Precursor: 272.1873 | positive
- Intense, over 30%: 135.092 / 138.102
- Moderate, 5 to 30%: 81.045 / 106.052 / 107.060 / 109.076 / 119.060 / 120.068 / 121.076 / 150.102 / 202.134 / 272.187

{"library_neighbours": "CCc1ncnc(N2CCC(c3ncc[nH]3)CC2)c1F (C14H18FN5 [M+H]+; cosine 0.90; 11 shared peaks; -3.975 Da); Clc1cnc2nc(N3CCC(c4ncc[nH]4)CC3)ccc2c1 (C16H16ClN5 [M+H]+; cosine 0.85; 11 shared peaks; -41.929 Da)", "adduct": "[M+H]+", "formula": "C15H21N5", "precursor_ion": "C15H22N5+", "smiles": "Cc1nc(CC)cc(N2CCC(c3ncc[nH]3)CC2)n1", "instrument": "Orbitrap ID-X", "collision_energy": "NCE 60"}
